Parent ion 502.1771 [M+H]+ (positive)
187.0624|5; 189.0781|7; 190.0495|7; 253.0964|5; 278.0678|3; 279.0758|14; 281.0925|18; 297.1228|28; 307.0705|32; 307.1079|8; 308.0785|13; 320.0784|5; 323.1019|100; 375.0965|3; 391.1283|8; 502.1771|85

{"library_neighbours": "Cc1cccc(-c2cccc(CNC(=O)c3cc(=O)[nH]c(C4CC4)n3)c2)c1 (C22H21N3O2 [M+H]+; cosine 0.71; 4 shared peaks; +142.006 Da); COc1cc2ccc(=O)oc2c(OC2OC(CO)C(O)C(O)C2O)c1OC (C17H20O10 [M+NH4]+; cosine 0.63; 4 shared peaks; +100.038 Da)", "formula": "C28H24FN3O5", "precursor_ion": "C28H25FN3O5+", "fragments": "391.1283 C22H19N2O5+, 323.1019 C18H15N2O4+, 308.0785 C17H12N2O4+, 307.1079 C18H15N2O3+, 307.0705 C17H11N2O4+, 297.1228 C17H17N2O3+, 281.0925 C16H13N2O3+, 279.0758 C16H11N2O3+", "class": "Ethers", "smiles": "c1cc(Oc2ccnc3cc(OC)c(OC)cc23)ccc1NC(=O)C1(C(=O)Nc2ccc(F)cc2)CC1", "name": "Cabozantinib", "instrument": "Orbitrap ID-X", "collision_energy": "NCE 15/20/45/60 merged"}
